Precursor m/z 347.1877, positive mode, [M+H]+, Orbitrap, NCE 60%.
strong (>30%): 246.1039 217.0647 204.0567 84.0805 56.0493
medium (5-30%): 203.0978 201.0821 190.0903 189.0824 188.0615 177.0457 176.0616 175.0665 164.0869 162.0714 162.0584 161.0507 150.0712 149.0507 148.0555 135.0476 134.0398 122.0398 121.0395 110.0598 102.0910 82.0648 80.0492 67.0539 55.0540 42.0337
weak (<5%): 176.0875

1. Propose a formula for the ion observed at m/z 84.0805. C5H10N+
2. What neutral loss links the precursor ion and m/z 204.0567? C8H17NO
3. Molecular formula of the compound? C18H23FN4O2
4. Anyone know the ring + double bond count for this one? 9
5. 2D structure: CCCc1c(NC(=O)N2CCC(O)CC2)cnn1-c1cccc(F)c1
